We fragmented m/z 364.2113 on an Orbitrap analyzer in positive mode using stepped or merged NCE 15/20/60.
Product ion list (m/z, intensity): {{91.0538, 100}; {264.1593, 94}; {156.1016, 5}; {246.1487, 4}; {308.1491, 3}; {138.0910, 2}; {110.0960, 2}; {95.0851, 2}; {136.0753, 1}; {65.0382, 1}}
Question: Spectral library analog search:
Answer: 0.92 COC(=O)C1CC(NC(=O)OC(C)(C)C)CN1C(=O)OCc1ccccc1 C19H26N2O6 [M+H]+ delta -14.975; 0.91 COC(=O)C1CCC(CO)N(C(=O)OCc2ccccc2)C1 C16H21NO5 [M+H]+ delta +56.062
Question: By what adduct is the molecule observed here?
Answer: [M+H]+
Question: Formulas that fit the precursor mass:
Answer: C20H29NO5 (-1.5 ppm), C21H30FNOS (+2.2 ppm), C11H28F3N7OS (+3.3 ppm), C13H29N7O3S (-3.4 ppm), C21H33NS2 (-3.9 ppm); 14 CHNOPSFCl formulas within 5 ppm
Question: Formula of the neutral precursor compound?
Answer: C20H29NO5
Question: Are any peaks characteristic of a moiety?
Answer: 91.0538 = benzyl/tropylium
Question: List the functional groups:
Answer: ester; alcohol; carbamate; benzene ring; pyrrolidine
Question: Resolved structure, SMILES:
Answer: CC(C(=O)OCc1ccccc1)C(O)C1CCCN1C(=O)OC(C)(C)C
